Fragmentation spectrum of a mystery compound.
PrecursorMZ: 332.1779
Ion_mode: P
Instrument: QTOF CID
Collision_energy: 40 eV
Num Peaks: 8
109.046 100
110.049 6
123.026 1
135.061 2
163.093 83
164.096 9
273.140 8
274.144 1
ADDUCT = [M+H]+
DIAGNOSTIC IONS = 109.046 = fluorobenzyl
FORMULA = C18H22FN3O2
RDBE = 9
SMILES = CC(=O)NC(C)(C)c1noc(C2(c3ccc(F)cc3)CCCC2)n1
